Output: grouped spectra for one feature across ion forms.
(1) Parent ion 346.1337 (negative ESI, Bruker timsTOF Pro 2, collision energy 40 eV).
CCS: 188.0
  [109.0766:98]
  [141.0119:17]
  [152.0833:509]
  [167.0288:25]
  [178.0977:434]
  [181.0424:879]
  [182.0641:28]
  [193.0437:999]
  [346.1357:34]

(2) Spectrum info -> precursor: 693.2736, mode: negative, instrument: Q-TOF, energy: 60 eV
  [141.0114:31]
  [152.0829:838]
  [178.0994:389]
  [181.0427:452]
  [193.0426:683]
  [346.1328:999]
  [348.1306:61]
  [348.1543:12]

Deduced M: 347.1410 from 346.1337 as [M-H]-, 347.1404 from 693.2736 as [2M-H]-.
Question: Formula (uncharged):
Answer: C18H22ClN3O2
Question: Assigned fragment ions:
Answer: from the [M-H]- precursor, 193.0437 C11H10ClO-, 181.0424 C10H10ClO-, 178.0977 C9H12N3O-, 152.0833 C7H10N3O-, 109.0766 C6H9N2-
Question: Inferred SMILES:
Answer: Cn1cc(C(=O)N2CCC(c3cc(C)c(Cl)cc3O)C2)c(CC)n1
Question: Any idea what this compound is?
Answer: 5-chloro-2-[1-(3-ethyl-1-methyl-1H-pyrazole-4-carbonyl)pyrrolidin-3-yl]-4-methylphenol
